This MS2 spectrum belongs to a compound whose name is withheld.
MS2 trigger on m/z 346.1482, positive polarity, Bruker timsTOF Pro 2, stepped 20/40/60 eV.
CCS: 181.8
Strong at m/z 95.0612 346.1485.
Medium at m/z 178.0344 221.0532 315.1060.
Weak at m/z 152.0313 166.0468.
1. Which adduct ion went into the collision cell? [M+H]+
2. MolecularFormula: C17H17F2N5O
3. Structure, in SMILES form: Cc1cc(C(=O)N(C)Cc2nccn2C)nn1-c1ccc(F)cc1F
